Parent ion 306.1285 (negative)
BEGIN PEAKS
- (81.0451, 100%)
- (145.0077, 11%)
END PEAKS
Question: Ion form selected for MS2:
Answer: [M-H]-
Question: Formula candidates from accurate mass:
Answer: C15H21N3O2S (+1.1 ppm), C17H22ClNO2 (+6.1 ppm), C8H18FN9OS (+6.1 ppm); 32 CHNOPSFCl formulas within 10 ppm
Question: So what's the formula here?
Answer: C15H21N3O2S
Question: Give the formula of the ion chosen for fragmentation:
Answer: C15H20N3O2S-
Question: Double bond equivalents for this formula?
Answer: 7
Question: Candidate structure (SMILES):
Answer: Cn1cnc(S(=O)(=O)NC(c2ccccc2)C(C)(C)C)c1
Question: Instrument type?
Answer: Bruker timsTOF Pro 2
Question: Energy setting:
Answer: 60 eV
Question: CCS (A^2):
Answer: 167.6
